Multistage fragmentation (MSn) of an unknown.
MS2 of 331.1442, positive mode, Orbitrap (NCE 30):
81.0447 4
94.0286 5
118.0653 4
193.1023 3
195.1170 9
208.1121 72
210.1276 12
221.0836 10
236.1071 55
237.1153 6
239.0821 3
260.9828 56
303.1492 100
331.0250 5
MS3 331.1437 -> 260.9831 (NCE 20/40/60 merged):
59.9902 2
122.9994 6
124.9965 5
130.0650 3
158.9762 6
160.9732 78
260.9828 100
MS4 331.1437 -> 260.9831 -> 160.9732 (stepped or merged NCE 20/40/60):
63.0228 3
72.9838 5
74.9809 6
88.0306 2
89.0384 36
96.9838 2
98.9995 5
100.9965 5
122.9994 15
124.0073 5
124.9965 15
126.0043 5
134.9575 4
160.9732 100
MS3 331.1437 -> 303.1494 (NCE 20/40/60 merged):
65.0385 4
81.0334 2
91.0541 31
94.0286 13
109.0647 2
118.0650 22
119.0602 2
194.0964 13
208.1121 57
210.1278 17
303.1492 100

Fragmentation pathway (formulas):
C21H19N2O2+ -(CO)-> C20H19N2O+
Q: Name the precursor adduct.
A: [M+H-H2O]+
Q: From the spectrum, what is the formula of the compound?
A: C21H20N2O3
Q: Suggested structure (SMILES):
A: Cc1ccc(C(O)(C(=O)NN=Cc2ccco2)c2ccc(C)cc2)cc1
